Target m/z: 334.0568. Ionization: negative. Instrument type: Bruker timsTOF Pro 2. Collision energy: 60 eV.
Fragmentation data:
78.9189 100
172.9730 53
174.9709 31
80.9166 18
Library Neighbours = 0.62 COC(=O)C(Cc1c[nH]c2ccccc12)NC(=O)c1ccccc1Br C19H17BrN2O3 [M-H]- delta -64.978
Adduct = [M-H]-
Formula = C15H18BrN3O
Fragments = 172.9730 C5H6BrN2-; 78.9189 Br-
Diagnostic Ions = 78.9189 = bromide
Smiles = Cc1ccc(NC(=O)CCn2nc(C)c(Br)c2C)cc1
